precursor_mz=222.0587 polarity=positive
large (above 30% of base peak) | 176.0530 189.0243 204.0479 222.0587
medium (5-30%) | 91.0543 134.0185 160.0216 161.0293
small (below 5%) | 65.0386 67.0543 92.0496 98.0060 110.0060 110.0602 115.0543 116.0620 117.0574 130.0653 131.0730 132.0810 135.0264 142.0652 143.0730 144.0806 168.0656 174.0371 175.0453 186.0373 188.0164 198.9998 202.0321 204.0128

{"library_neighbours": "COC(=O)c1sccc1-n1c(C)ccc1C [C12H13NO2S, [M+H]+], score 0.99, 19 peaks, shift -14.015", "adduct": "[M+H]+", "formula": "C11H11NO2S", "smiles": "Cc1ccc(C)n1-c1ccsc1C(=O)O", "instrument": "Orbitrap ID-X", "collision_energy": "merged NCE 20/30/60"}
